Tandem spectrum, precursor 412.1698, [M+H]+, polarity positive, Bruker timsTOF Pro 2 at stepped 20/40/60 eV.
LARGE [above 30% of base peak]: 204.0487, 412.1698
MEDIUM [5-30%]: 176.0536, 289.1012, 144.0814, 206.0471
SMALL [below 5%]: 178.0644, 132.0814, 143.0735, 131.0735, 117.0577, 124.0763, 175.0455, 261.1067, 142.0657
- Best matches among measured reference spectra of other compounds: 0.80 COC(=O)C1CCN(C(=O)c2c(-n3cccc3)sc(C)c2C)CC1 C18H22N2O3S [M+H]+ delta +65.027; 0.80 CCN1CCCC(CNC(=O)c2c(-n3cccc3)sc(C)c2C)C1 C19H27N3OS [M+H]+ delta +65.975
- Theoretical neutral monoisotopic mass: 411.1617
- Which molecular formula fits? C22H25N3O3S
- Ion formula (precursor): C22H26N3O3S+
- Assign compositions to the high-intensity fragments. 289.1012 C15H17N2O2S+; 204.0487 C11H10NOS+; 176.0536 C10H10NS+
- Deduced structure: CCN(CC(=O)Nc1cccc(OC)c1)C(=O)c1sc2nc(C)cc(C)c2c1C
